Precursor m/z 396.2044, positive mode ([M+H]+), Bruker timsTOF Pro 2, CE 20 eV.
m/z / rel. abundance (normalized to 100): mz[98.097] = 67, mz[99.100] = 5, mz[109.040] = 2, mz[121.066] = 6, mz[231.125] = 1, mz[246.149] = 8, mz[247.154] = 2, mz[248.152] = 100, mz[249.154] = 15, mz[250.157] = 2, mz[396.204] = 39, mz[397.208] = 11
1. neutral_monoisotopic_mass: 395.1957
2. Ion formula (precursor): C21H26N5O3+
3. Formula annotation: C21H25N5O3
4. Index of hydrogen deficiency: 12
5. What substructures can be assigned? amide, methoxy, benzene ring, pyrazole
6. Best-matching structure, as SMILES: COc1ccccc1CC(=O)N1CCCCCC1c1noc(-c2cnn(C)c2)n1
